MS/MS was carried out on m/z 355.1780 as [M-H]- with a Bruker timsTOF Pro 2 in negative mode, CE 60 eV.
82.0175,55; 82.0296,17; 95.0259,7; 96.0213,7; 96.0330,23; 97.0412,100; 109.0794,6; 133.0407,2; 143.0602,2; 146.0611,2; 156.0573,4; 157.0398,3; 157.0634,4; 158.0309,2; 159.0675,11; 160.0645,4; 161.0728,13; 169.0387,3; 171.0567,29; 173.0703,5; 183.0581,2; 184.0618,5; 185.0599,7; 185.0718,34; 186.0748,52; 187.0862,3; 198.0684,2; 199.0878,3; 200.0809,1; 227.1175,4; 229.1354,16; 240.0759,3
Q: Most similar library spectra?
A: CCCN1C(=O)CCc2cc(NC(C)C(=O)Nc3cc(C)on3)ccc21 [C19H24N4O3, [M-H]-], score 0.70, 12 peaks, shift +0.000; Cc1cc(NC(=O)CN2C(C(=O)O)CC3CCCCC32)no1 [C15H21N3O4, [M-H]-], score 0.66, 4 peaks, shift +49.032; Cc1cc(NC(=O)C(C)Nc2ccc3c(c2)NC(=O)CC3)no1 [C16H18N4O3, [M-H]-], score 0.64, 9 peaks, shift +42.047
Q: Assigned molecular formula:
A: C19H24N4O3
Q: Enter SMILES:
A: CCCCC(Nc1ccc2c(c1)CCC(=O)N2)C(=O)Nc1cc(C)on1
Q: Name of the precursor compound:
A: N-(5-methyl-1,2-oxazol-3-yl)-2-[(2-oxo-1,2,3,4-tetrahydroquinolin-6-yl)amino]hexanamide
